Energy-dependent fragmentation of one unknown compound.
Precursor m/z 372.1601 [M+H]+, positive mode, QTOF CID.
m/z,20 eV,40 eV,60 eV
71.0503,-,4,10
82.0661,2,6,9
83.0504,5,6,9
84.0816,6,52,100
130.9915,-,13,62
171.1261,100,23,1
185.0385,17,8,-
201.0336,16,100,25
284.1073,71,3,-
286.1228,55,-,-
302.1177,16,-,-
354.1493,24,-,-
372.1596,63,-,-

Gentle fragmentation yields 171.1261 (C9H17NO2+) as the main ion, while stronger fragmentation makes 84.0816 (C5H10N+) the main ion.
- Candidate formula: C16H25N3O5S
- Resolved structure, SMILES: O=S(=O)(c1cnn(C2CCOC2)c1)N1CC(C)(C)OC2(CCOC2)C1
- Name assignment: 7,7-dimethyl-9-{[1-(oxolan-3-yl)-1H-pyrazol-4-yl]sulfonyl}-2,6-dioxa-9-azaspiro[4.5]decane
